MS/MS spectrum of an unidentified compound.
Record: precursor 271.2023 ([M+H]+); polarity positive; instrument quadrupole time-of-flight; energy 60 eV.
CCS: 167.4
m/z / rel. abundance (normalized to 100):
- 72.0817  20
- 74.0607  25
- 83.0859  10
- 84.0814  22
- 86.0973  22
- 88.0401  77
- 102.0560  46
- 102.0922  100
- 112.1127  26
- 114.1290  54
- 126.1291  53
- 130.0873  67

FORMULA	C14H26N2O3
NAME	2-{[2-(3,5-dimethylpiperidin-1-yl)-2-oxoethyl](propyl)amino}acetic acid
SMILES	CCCN(CC(=O)O)CC(=O)N1CC(C)CC(C)C1
